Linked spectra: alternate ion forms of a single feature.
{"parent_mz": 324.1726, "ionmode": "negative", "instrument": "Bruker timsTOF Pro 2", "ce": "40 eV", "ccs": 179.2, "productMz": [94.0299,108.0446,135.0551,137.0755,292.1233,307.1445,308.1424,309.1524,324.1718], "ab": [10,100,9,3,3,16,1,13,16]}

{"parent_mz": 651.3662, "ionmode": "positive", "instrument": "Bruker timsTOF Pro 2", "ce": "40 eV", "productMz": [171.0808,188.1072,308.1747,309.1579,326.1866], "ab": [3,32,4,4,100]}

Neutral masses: 325.1799 from 324.1726 as [M-H]-; 325.1795 from 651.3662 as [2M+H]+.
Neutral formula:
C19H23N3O2
What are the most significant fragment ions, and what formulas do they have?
from the [M-H]- precursor, 307.1445 C19H19N2O2-, 135.0551 C7H7N2O-, 108.0446 C6H6NO-, 94.0299 C5H4NO-
Write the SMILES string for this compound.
CN(Cc1cccc(=O)[nH]1)C(=O)c1ccc2c(c1)C(CN)CCC2
Name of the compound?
8-(aminomethyl)-N-methyl-N-[(6-oxo-1,6-dihydropyridin-2-yl)methyl]-5,6,7,8-tetrahydronaphthalene-2-carboxamide
